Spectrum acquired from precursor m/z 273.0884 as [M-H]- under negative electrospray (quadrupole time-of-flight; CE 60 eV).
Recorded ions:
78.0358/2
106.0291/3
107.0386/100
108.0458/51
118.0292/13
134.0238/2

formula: C14H14N2O4
smiles: O=C(CCNC(=O)c1ccoc1)Nc1ccc(O)cc1
